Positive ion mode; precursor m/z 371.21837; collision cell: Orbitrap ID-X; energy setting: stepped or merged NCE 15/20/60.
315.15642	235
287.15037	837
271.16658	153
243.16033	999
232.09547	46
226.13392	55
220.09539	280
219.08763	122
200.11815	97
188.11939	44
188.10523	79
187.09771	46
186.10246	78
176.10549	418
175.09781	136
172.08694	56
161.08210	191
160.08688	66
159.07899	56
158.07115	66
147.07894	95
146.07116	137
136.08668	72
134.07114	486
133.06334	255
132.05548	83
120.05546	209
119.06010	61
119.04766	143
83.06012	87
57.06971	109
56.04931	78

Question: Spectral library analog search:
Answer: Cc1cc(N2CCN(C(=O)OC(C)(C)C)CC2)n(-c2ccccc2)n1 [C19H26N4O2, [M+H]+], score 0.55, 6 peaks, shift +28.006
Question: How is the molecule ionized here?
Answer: [M+H]+
Question: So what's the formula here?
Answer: C19H26N6O2
Question: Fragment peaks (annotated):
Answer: 315.15642 C15H19N6O2+, 271.16658 C14H19N6+, 200.11815 C12H14N3+, 186.10246 C11H12N3+, 158.07115 C9H8N3+, 83.06012 C4H7N2+, 57.06971 C4H9+, 56.04931 C3H6N+
Question: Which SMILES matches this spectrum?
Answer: CC(C)(C)OC(=O)N1CCN(c2cccc(-n3cc(C4CC4)nn3)n2)CC1
